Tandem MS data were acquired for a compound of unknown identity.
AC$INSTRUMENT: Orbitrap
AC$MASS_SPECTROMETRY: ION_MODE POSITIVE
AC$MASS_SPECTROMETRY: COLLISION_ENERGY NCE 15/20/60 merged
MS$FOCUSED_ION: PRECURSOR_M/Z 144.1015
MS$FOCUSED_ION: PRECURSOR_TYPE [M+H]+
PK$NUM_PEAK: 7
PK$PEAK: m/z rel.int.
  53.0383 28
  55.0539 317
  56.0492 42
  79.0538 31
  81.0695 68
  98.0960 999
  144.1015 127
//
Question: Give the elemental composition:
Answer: C7H13NO2
Question: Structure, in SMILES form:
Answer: NC(CC1CCC1)C(=O)O
Question: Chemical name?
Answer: 2-Amino-3-cyclobutylpropanoic acid
